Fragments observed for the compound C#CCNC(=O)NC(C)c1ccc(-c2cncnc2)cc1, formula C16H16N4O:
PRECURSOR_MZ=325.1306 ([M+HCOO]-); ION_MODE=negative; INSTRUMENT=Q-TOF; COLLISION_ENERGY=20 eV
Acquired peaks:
279.126   100; 264.100   3; 253.110   8; 224.083   7; 208.088   6; 183.094   22; 123.057   10
Ion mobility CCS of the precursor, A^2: 242.7
